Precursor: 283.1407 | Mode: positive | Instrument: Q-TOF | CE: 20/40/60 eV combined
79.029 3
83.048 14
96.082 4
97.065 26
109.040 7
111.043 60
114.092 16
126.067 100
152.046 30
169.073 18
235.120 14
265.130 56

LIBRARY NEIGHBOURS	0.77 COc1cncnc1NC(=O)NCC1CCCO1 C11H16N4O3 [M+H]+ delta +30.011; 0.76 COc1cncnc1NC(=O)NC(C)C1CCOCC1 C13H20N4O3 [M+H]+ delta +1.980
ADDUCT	[M+H]+
CANDIDATE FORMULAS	C12H18N4O4 (+2.2 ppm), C12H26O3S2 (+3.9 ppm), C13H19FN4S (+7.0 ppm), C12H19ClN6 (-9.0 ppm), C14H22ClF3 (-9.9 ppm); 21 CHNOPSFCl formulas within 10 ppm
FORMULA	C12H18N4O4
SMILES	COc1cncnc1NC(=O)NCC1(O)CCOCC1
